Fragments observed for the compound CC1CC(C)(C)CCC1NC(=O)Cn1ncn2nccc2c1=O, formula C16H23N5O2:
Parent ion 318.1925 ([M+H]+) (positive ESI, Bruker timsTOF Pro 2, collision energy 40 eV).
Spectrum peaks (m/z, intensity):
S (above 30% of base peak): 149.0466 [C6H5N4O+]
M (5-30%): 69.0702 [C5H9+]; 95.0245
W (below 5%): 83.0857 [C6H11+]; 177.0413 [C7H5N4O2+]
